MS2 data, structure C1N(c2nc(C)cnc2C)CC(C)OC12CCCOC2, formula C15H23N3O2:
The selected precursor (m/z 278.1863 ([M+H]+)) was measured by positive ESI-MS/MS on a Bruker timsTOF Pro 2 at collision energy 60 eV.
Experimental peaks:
80.050, 21 | 95.061, 20 | 107.061, 33 | 108.067, 37 | 109.077, 100 | 134.073, 35 | 136.088, 30 | 148.088, 46
CCS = 167.9
